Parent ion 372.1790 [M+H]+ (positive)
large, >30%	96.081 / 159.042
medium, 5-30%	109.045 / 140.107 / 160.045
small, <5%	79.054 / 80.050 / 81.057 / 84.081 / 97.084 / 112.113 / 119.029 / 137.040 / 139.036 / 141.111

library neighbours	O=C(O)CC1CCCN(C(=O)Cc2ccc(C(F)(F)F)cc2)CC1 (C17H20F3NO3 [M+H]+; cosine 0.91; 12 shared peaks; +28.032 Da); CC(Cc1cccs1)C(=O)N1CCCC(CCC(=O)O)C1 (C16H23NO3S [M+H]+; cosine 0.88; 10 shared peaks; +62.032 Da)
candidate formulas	C11H27Cl2N9O (+0.4 ppm), C19H24F3NO3 (+2.4 ppm), C18H26FNO6 (-7.3 ppm); 61 CHNOPSFCl formulas within 10 ppm
formula	C19H24F3NO3
precursor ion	C19H25F3NO3+
smiles	O=C(O)CCC1CCCN(C(=O)C(C)Cc2cccc(C(F)(F)F)c2)C1
instrument	Bruker timsTOF Pro 2
collision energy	60 eV
ccs	174.6
